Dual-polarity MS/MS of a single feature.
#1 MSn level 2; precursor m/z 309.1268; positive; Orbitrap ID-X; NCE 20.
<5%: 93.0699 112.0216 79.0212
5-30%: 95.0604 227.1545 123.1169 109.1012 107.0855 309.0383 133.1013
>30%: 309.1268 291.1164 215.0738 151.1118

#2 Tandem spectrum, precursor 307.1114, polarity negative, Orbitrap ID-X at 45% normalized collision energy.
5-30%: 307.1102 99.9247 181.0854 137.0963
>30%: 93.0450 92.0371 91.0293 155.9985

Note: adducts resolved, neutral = 308.1195 from 309.1268 as [M+H]+, 308.1187 from 307.1114 as [M-H]-.
- Determine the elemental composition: C15H20N2O3S
- What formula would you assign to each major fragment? from the [M-H]- precursor, 155.9985 C5H4N2O2S-; 137.0963 C9H13O-; 93.0450 C5H5N2-; 92.0371 C5H4N2-; 91.0293 C5H3N2-
- Inferred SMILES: C1CC2CC(=O)C1(CS(=O)(=O)Nc1ccccn1)C2(C)C
